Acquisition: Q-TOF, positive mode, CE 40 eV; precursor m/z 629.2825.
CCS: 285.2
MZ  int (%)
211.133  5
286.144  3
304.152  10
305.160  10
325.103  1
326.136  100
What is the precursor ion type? [2M+Na]+. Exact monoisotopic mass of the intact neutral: 303.1471. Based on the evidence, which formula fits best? C17H21NO4. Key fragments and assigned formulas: 326.136 C17H21NNaO4+, 286.144 C17H20NO3+. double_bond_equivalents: 8. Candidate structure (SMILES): COCC1(C(=O)O)CCCN(C(=O)C2Cc3ccccc32)C1.
